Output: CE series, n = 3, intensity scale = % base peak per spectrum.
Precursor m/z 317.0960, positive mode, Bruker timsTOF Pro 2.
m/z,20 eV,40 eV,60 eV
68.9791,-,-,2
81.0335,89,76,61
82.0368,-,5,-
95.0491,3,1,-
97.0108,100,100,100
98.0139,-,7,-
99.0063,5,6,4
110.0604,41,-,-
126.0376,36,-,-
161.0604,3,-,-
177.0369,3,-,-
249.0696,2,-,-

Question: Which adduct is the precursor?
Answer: [M+H]+
Question: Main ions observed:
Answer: 126.0376 C6H8NS+; 110.0604 C6H8NO+; 97.0108 C5H5S+; 81.0335 C5H5O+
Question: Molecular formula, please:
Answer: C16H16N2O3S
Question: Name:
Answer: 1,3-bis[(furan-2-yl)methyl]-1-[(thiophen-2-yl)methyl]urea
Question: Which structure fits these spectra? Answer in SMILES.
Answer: O=C(NCc1ccco1)N(Cc1ccco1)Cc1cccs1
